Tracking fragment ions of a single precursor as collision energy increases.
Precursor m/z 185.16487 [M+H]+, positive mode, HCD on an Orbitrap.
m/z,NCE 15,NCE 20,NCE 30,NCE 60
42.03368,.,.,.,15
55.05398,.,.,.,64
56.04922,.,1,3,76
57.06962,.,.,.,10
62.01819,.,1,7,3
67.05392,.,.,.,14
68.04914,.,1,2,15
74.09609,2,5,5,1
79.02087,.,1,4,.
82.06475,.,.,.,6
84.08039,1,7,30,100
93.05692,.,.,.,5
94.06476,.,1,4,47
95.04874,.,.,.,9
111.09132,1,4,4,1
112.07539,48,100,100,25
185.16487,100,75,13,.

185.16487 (C10H21N2O+) rules the low-energy spectrum, and 84.08039 (C5H10N+) rules the high-energy one.
Fragments	112.07539 C6H10NO+, 94.06476 C6H8N+, 84.08039 C5H10N+, 68.04914 C4H6N+, 67.05392 C5H7+, 57.06962 C4H9+, 56.04922 C3H6N+, 55.05398 C4H7+
Formula	C10H20N2O
Smiles	CCC(C)NC(=O)C1CCNCC1
Name	N-(Sec-butyl)piperidine-4-carboxamide
